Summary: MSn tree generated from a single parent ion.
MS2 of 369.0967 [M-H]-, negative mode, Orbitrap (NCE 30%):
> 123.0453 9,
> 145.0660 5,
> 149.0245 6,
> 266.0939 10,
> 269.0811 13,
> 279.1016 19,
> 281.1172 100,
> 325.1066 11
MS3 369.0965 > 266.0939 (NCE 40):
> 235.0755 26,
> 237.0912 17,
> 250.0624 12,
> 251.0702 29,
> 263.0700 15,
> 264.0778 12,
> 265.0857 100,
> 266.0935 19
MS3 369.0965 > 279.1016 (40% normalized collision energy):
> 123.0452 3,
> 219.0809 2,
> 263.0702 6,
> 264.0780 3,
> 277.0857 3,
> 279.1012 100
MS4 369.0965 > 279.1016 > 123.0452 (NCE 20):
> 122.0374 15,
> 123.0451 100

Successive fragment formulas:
C20H17O7- -(C3H3O4)-> C17H14O3-
C20H17O7- -(C2H2O4)-> C18H15O3- -(C11H8O)-> C7H7O2-
Question: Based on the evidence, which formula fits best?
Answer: C20H18O7
Question: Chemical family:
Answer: Phenylpropanoids and polyketides / Depsides and depsidones
Question: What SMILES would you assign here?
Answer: c1(C)cc(O)cc2c1C(=O)Oc1c(C)c(O)c(C(=O)O)c(C(C)=CC)c1O2
Question: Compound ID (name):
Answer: aspergillusidone A
